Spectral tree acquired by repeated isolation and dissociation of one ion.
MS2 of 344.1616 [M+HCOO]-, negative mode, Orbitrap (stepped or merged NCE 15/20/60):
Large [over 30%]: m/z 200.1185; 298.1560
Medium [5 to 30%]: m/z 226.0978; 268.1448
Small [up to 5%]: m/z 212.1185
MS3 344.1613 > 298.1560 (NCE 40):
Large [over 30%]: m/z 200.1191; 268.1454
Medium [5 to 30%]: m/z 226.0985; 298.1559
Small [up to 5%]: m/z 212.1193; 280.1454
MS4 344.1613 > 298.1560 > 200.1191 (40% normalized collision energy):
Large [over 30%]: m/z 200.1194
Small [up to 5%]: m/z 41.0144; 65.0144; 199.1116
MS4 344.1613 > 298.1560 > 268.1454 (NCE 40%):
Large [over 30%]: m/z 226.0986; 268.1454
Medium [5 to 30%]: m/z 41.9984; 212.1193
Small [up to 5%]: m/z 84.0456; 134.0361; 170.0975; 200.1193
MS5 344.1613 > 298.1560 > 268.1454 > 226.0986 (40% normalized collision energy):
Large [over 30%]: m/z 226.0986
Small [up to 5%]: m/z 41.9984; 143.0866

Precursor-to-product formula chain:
C18H22N3O4- -(CH2O2)-> C17H20N3O2- -(C5H6O2)-> C12H14N3-
C18H22N3O4- -(CH2O2)-> C17H20N3O2- -(CH2O)-> C16H18N3O- -(C3H6)-> C13H12N3O-
- Which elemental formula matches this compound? C17H21N3O2
- What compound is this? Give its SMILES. Cc1cc(C)c(-c2cc(NC(=O)C3CCOC3)n[nH]2)cc1C
